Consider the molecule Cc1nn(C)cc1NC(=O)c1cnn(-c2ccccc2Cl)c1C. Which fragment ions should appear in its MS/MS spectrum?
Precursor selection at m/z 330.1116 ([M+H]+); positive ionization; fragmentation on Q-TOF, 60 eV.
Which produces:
**INTENSE (>30%)** 111.0000 / 128.0500 / 150.0108 / 152.0265 / 155.0608 / 156.0665 / 164.0264 / 184.0633 / 219.0322
**MODERATE (5-30%)** 101.0391 / 114.0340 / 118.0292 / 123.0000 / 165.0234 / 167.0376 / 179.0102 / 183.0558 / 190.0298 / 191.0374
CCS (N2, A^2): 185.8
